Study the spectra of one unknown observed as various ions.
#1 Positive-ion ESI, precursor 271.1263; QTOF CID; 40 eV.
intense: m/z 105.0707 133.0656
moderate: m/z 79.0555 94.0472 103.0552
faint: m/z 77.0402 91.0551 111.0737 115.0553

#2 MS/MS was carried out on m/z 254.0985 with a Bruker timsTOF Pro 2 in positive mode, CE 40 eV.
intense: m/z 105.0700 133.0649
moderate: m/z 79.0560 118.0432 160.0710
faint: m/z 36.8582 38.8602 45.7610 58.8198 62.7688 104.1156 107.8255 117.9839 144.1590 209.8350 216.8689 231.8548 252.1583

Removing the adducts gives 270.1190 from 271.1263 as [M+H]+; 270.1178 from 254.0985 as [M+H-NH3]+.
Question: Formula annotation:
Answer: C13H16F2N2O2
Question: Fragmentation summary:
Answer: from the [M+H]+ precursor, 94.0472 C3H6F2N+
Question: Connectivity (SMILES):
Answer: C(=O)(NCC(F)(F)CN)C1CCOc2ccccc21
